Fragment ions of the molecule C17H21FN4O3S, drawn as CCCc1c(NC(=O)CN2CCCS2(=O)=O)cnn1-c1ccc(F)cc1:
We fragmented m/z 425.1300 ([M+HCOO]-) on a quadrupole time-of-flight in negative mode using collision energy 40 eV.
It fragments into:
strong (>30%): 287.1333 315.1626 [C17H20FN4O-] 379.1252 [C17H20FN4O3S-]
medium (5-30%): 70.0306 [C3H4NO-] 90.9852 [C2H3O2S-] 96.0454 [C5H6NO-] 98.0064 120.0125 [C3H6NO2S-] 218.1090 [C12H13FN3-] 244.0865 260.1171 275.1314 [C14H16FN4O-] 380.1209
weak (<5%): 282.0705
